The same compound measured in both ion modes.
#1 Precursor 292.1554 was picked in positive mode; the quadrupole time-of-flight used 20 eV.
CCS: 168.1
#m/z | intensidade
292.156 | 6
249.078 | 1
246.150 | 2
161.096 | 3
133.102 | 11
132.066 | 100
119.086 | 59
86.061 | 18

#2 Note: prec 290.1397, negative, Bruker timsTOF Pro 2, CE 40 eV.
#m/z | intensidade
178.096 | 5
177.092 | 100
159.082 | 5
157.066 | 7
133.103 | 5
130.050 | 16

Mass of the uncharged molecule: 291.1481 from 292.1554 as [M+H]+, 291.1470 from 290.1397 as [M-H]-.
Proposed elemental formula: C16H21NO4. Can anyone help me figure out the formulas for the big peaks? from the [M-H]- precursor, 159.082 C11H11O-; 157.066 C11H9O-; 133.103 C10H13-; 130.050 C5H8NO3-. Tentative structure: Cc1ccc(CCC(=O)N2CCOCC2C(=O)O)c(C)c1.
